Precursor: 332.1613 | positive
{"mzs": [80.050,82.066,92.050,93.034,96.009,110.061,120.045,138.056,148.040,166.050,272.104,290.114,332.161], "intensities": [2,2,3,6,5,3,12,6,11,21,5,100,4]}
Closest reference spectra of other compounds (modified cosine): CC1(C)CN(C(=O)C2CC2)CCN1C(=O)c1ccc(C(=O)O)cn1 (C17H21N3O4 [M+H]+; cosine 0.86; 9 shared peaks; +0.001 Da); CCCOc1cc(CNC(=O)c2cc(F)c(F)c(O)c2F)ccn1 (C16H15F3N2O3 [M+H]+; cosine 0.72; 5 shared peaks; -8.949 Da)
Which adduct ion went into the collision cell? [M+H]+
Determine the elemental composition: C17H21N3O4
Formula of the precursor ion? C17H22N3O4+
Which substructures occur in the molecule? amide, pyridine
Please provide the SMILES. CC(C)Oc1cc(CNC(=O)c2ncoc2C2CCCO2)ccn1
Which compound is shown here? 5-(oxolan-2-yl)-N-{[2-(propan-2-yloxy)pyridin-4-yl]methyl}-1,3-oxazole-4-carboxamide
Which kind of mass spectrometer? Bruker timsTOF Pro 2
Energy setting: stepped 20/40/60 eV
CCS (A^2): 180.7
